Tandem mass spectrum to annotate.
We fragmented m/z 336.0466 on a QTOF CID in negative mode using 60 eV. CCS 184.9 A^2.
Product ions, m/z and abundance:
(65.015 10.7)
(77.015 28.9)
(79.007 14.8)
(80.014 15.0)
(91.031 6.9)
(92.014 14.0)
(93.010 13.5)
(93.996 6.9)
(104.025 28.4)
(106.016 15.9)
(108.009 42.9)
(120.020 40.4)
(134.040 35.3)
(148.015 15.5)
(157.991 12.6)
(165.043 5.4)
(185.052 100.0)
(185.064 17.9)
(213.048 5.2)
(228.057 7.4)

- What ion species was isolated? [M-H]-
- What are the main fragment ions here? 213.048 C12H6FN2O-; 157.991 C5H4NO3S-
- Precursor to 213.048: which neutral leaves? C2H5NO3S
- Determine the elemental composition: C14H12FN3O4S
- Rings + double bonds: 10
- Substructure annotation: sulfonamide, benzene ring, furan, aryl fluoride
- Structure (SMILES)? CNS(=O)(=O)c1cc(-c2nc(Cc3ccc(F)cc3)no2)co1
